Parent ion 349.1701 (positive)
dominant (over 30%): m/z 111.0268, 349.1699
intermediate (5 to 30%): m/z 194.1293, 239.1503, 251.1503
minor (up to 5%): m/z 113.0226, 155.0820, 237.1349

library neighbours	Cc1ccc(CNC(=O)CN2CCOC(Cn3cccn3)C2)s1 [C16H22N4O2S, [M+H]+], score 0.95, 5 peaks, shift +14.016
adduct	[M+H]+
formula	C17H24N4O2S
smiles	c1(CNC(=O)CN2CCOC(Cn3cc(C)cn3)C2)ccc(C)s1
instrument	Bruker timsTOF Pro 2
collision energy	20 eV
ccs	185.1
